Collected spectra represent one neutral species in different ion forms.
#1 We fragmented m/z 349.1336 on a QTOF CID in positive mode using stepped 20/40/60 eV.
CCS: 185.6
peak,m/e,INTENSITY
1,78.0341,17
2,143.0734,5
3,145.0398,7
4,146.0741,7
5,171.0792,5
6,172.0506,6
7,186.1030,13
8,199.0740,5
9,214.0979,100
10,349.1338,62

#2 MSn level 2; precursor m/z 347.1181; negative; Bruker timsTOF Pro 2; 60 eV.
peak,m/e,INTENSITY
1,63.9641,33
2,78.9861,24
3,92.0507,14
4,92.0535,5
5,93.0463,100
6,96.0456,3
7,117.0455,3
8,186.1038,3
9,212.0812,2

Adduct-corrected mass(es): 348.1263 from 349.1336 as [M+H]+, 348.1254 from 347.1181 as [M-H]-.
Determine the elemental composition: C16H20N4O3S. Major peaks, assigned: from the [M-H]- precursor, 117.0455 C7H5N2-, 92.0535 C3H10NS-, 92.0507 C6H6N-, 78.9861 CH3O2S-, 63.9641 O2S-. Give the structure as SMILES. CC(C)c1c(C(=O)NC2CCS(=O)(=O)C2)cnn1-c1ccccn1. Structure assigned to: N-(1,1-dioxo-1lambda6-thiolan-3-yl)-5-(propan-2-yl)-1-(pyridin-2-yl)-1H-pyrazole-4-carboxamide.
